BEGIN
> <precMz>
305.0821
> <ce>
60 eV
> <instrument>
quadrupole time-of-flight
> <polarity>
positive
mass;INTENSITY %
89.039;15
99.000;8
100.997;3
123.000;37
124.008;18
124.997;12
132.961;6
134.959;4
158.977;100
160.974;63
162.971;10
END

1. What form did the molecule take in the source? [M+H]+
2. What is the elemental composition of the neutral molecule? C13H18Cl2N2O2
3. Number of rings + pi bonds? 5
4. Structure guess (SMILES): O=C(N)C(C)N(CCOC)Cc1cc(Cl)ccc1Cl
